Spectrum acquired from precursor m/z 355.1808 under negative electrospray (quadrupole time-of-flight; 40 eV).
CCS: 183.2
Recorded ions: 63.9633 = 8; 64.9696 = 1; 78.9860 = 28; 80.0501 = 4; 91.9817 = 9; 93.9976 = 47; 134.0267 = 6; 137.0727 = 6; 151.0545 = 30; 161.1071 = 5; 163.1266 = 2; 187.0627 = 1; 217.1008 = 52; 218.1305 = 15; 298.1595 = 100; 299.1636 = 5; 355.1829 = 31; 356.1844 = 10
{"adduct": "[M-H]-", "neutral_mass": "356.1882", "formula": "C16H28N4O3S", "fragments": "298.1595 C14H24N3O2S-, 217.1008 C9H17N2O2S-, 151.0545 C4H11N2O2S-, 93.9976 CH4NO2S-, 78.9860 CH3O2S-", "groups": "amide; tertiary amine; sulfonamide; piperidine", "smiles": "N(C)C(=O)c1ccc(C2CCCCN2CCCNS(C)(=O)=O)n1C"}
